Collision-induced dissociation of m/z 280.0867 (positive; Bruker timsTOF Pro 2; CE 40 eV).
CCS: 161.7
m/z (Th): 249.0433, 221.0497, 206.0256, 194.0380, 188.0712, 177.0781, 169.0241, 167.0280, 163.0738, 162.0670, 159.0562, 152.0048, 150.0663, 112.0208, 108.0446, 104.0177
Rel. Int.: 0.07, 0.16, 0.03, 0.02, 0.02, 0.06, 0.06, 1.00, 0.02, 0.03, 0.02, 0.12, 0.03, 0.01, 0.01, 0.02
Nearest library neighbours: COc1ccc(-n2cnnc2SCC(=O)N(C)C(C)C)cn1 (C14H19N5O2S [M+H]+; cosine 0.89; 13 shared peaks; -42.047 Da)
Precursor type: [M+H]+
Determine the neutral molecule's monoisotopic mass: 279.0790
Possible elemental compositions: C11H13N5O2S (+1.5 ppm), C9H15FN3O4P (+3.6 ppm), C8H11F2N5O4 (+5.4 ppm), C13H14ClN3O2 (+7.1 ppm); 28 CHNOPSFCl formulas within 10 ppm
Neutral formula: C11H13N5O2S
Propose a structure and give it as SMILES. CNC(=O)CSc1nncn1-c1ccc(OC)nc1
